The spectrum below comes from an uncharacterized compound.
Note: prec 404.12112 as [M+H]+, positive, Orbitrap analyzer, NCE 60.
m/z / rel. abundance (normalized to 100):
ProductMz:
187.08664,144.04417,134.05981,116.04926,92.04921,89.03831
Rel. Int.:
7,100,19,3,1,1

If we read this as [M+H]+, the neutral should be 404.12112 - 1.0073 = 403.1138 Da.
How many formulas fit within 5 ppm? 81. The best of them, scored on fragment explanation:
C14H18FN5O8 -0.2 ppm, 100%
C18H13N9O3 -0.7 ppm, 100%
C20H16F3N3O3 -1.3 ppm, 100%
No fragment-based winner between C20H16F3N3O3 and C18H13N9O3; C20H16F3N3O3 is assigned (-1.3 ppm, RDBE 13).
The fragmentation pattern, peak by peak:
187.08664 C11H11N2O+, loss of C9H6F3NO2
144.04417 C9H6NO+, loss of C11H11F3N2O2
134.05981 C8H8NO+, loss of C12H9F3N2O2
116.04926 C8H6N+, loss of C12H11F3N2O3
Portions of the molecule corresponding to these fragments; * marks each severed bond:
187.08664 *CCN(*)C(=O)c1ccc2cc[nH]c2c1
144.04417 *C(=O)c1ccc2cc[nH]c2c1
116.04926 *c1ccc2cc[nH]c2c1
Structure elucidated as N1CCN(C(=O)c2ccc3cc[nH]c3c2)C(c2ccc(OC(F)(F)F)cc2)C1=O; its formula is C20H16F3N3O3.
